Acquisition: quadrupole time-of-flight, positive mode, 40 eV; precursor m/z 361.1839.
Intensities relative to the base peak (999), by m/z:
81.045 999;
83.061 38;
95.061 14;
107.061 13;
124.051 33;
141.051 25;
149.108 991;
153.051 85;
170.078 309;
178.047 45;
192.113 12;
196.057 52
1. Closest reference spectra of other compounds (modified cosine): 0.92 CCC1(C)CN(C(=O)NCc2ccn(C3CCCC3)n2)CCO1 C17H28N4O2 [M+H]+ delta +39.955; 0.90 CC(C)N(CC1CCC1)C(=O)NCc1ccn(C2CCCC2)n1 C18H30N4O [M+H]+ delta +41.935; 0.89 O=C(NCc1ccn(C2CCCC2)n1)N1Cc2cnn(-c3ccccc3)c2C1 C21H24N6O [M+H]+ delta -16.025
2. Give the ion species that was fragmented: [M+H]+
3. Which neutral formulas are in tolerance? C19H22F2N4O (+1.3 ppm), C12H30FN4O3PS (+1.7 ppm), C18H27ClF2N2O (-3.8 ppm), C14H22F6N4 (+4.9 ppm); 62 CHNOPSFCl formulas within 10 ppm
4. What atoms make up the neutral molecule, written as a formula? C19H22F2N4O
5. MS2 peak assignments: 170.078 C9H10F2N+; 149.108 C9H13N2+; 81.045 C4H5N2+
6. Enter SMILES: O=C(NCc1ccn(C2CCCC2)n1)N1CCc2c(F)cc(F)cc2C1
7. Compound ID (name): N-[(1-cyclopentyl-1H-pyrazol-3-yl)methyl]-5,7-difluoro-1,2,3,4-tetrahydroisoquinoline-2-carboxamide
